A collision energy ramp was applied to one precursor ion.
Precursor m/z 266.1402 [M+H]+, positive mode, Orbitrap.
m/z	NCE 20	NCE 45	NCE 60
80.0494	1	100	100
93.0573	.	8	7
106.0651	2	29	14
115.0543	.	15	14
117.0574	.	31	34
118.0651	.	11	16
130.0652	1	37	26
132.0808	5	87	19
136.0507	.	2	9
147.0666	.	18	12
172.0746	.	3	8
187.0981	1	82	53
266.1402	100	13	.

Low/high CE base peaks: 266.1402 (C15H16N5+) / 80.0494 (C5H6N+).
Fragment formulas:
187.0981 C10H11N4+, 147.0666 C7H7N4+, 132.0808 C9H10N+, 130.0652 C9H8N+, 118.0651 C8H8N+, 117.0574 C8H7N+, 115.0543 C9H7+, 106.0651 C7H8N+
Suggest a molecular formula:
C15H15N5
SMILES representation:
Cc1cc(C#N)nc(N2CCCC2c2cccnc2)n1
